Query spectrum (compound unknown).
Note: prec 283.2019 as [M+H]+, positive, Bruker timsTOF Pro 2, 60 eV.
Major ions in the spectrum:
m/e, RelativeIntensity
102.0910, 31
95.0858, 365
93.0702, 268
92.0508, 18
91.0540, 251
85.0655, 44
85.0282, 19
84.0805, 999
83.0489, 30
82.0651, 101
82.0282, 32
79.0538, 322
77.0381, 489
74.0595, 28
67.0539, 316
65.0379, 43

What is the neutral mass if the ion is [M+H]+? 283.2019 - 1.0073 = 282.1946 Da.
Elemental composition C15H26N2O3 (+1.0 ppm, RDBE 4), picked from 11 formulas within 10 ppm.
Consistent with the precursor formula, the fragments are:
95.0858 C7H11+, loss of C8H16N2O3
93.0702 C7H9+, loss of C8H18N2O3
91.0540 C7H7+, loss of C8H20N2O3
85.0655 C5H9O+, loss of C10H18N2O2
84.0805 C5H10N+, loss of C10H17NO3; tetrahydropyridinium (piperidine type)
82.0651 C5H8N+, loss of C10H19NO3
79.0538 C6H7+, loss of C9H20N2O3
77.0381 C6H5+, loss of C9H22N2O3
67.0539 C5H7+, loss of C10H20N2O3
Substructures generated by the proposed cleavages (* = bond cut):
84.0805 *C1CCCN(*)C1
82.0651 *C1CCCN(*)C1
79.0538 *CC1(*)CCCC1
67.0539 *C1(*)CCCC1
Top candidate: 3-hydroxy-N-{6-oxaspiro[4.5]decan-9-yl}piperidine-1-carboxamide, C15H26N2O3, SMILES O=C(NC1CCOC2(CCCC2)C1)N1CCCC(O)C1
